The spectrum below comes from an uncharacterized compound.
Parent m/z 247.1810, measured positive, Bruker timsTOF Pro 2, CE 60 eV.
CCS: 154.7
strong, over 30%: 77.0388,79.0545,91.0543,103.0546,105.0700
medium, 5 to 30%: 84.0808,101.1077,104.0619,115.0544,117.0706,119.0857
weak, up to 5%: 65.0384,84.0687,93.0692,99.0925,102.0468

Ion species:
[M+H]+
Based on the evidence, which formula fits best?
C15H22N2O
Candidate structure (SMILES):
Cc1cccc(CCC(=O)N2CCNC(C)C2)c1
